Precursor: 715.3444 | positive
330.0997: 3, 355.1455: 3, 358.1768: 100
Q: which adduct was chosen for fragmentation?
[2M+H]+
Write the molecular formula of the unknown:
C19H23N3O4
Assigned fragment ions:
358.1768 C19H24N3O4+
Instrument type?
Bruker timsTOF Pro 2
Collision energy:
20 eV
Collision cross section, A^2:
261.3
